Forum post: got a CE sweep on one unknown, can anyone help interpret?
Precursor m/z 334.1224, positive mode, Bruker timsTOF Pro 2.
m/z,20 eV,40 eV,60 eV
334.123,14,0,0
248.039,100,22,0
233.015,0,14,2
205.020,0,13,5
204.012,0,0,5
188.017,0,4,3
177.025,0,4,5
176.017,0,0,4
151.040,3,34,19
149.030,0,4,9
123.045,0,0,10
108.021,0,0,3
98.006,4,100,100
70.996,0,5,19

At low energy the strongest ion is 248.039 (C12H10NO3S+), but at high energy 98.006 (C4H4NS+) outgrows it.
PRECURSOR_TYPE: [M+H]+
Interpreted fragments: 248.039 C12H10NO3S+; 205.020 C10H7NO2S+; 151.040 C8H7O3+; 123.045 C7H7O2+; 98.006 C4H4NS+
Which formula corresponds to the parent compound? C16H19N3O3S
Structure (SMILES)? COc1cc(C(=O)N2CCC(N)C2)ccc1OCc1cscn1
